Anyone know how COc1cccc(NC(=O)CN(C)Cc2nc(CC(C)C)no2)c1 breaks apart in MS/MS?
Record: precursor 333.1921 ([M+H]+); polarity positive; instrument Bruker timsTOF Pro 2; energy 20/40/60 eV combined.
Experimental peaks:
108.0575 6, 121.0531 4, 136.0763 100, 182.1294 11, 207.1135 65
CCS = 183.5
